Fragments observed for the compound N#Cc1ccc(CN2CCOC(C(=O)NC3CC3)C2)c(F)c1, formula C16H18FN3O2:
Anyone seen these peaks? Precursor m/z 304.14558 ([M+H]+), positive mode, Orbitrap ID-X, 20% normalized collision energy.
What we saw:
-----
58.06508; 10 (C3H8N+),
134.04048; 4 (C8H5FN+),
219.09280; 77 (C12H12FN2O+),
304.14546; 100 (C16H19FN3O2+)
-----
